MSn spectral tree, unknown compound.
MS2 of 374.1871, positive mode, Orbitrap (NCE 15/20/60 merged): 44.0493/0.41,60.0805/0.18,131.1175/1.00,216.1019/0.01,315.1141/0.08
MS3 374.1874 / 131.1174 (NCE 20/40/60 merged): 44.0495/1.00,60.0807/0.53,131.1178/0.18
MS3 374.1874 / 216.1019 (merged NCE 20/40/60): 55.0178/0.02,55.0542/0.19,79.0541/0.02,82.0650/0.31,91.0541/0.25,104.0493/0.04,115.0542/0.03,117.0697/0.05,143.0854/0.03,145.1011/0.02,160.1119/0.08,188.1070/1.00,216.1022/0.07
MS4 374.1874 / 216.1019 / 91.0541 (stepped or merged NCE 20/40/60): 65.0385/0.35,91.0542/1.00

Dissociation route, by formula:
C20H25FN3O3+, minus C14H10FNO2 gives C6H15N2O+
Question: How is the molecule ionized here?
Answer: [M+H]+
Question: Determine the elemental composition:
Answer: C20H24FN3O3
Question: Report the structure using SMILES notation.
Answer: CCCNC(=O)C(C)NC(=O)NCc1cccc(Oc2ccccc2F)c1
Question: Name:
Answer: 2-[({[3-(2-fluorophenoxy)phenyl]methyl}carbamoyl)amino]-N-propylpropanamide
